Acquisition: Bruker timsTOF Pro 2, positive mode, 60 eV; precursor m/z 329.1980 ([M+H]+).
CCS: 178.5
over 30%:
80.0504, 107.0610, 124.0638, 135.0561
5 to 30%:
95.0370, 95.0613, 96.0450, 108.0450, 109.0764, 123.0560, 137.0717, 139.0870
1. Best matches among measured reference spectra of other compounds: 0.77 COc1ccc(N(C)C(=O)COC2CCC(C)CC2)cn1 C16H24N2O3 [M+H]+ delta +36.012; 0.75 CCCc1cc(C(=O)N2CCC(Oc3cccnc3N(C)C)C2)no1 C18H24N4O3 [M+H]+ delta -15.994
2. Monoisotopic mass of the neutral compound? 328.1899
3. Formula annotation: C18H24N4O2
4. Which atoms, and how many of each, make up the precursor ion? C18H25N4O2+
5. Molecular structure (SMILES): CCC(C)n1ncc(C(=O)N(C)c2ccc(OC)nc2)c1C1CC1
6. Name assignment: 1-(butan-2-yl)-5-cyclopropyl-N-(6-methoxypyridin-3-yl)-N-methyl-1H-pyrazole-4-carboxamide
